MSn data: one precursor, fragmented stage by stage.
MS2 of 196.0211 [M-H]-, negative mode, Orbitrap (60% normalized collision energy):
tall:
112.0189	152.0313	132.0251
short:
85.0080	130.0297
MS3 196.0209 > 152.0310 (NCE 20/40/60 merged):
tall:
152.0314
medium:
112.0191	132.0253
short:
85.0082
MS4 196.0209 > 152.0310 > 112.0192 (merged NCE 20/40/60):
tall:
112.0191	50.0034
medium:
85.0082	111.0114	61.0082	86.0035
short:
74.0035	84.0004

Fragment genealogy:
C9H4F2NO2- -(CO2)-> C8H4F2N- -(F2H2)-> C8H2N-
Proposed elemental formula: C9H5F2NO2. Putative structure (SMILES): O=C(O)c1cc2c(F)c(F)ccc2[nH]1. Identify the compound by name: 4,5-DIFLUORO-1H-INDOLE-2-CARBOXYLIC ACID.
